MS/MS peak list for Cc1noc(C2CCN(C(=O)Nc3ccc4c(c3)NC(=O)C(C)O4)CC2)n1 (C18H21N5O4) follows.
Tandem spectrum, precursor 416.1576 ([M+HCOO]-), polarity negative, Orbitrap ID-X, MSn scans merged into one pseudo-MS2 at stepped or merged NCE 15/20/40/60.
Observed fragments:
**big peaks, 30-100%** 148.028,370.152 [C18H20N5O4-]
**mid-size peaks, 5-30%** 41.998 [CNO-],149.035 [C7H5N2O2-],160.040 [C9H6NO2-],166.098 [C8H12N3O-],175.051 [C9H7N2O2-],203.046 [C10H7N2O3-],314.126 [C15H16N5O3-]
**small peaks, 0-5%** 52.019 [C3H2N-],97.077 [C5H9N2-],121.041 [C6H5N2O-],152.083 [C7H10N3O-],159.020 [C8H3N2O2-],175.015 [C8H3N2O3-]
